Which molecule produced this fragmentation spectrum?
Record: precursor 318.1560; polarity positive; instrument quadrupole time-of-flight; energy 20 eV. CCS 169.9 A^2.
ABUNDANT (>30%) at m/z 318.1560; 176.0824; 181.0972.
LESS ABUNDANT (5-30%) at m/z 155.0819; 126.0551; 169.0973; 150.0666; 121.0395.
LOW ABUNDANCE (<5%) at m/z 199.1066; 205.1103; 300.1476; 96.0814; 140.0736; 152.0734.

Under [M+H]+, neutral M equals 318.1560 - 1.0073 = 317.1487 Da.
Considering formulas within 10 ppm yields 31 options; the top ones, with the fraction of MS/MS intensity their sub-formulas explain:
C15H19N5O3 -0.2 ppm, 99%
C9H20N9O2P +3.0 ppm, 100%
C13H18F3N5O +7.5 ppm, 99%
C11H23N7S2 +9.7 ppm, 75%
Equal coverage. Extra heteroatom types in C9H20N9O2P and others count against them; C15H19N5O3 stands (-0.2 ppm, RDBE 9).
Peak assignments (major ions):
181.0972 C9H13N2O2+, loss of C6H7N3O
176.0824 C9H10N3O+, loss of C6H10N2O2
169.0973 C8H13N2O2+, loss of C7H7N3O
155.0819 C7H11N2O2+, loss of C8H9N3O
150.0666 C7H8N3O+, loss of C8H12N2O2
126.0551 C6H8NO2+, loss of C9H12N4O
121.0395 C6H5N2O+, loss of C9H15N3O2
Fragmentation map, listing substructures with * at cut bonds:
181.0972 *CC(C*)N1CC(C(=O)NC)CC1=O
176.0824 *C1CN(C(=O)c2cnc(C)cn2)C1
155.0819 *C(*)N1CC(C(=O)NC)CC1=O
126.0551 *CC(CC(*)=O)C(=O)NC
Conclusion: N-methyl-1-[1-(5-methylpyrazine-2-carbonyl)azetidin-3-yl]-5-oxopyrrolidine-3-carboxamide, C15H19N5O3, O=C(c1cnc(C)cn1)N1CC(N2CC(C(=O)NC)CC2=O)C1.
